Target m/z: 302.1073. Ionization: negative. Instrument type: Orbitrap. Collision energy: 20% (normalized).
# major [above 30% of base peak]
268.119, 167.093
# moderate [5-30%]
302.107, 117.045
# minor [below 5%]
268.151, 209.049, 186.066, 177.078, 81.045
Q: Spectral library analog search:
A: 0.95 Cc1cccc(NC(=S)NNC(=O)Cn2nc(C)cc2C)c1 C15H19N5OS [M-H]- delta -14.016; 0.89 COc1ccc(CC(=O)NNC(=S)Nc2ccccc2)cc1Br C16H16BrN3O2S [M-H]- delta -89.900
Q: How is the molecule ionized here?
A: [M-H]-
Q: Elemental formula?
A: C14H17N5OS
Q: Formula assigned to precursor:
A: C14H16N5OS-
Q: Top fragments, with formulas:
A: 209.049 C8H9N4OS-; 167.093 C7H11N4O-; 117.045 C7H5N2-; 81.045 C4H5N2-
Q: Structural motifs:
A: amide; aniline nitrogen; benzene ring; pyrazole
Q: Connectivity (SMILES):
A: Cc1cnn(CCC(=O)NNC(=S)Nc2ccccc2)c1
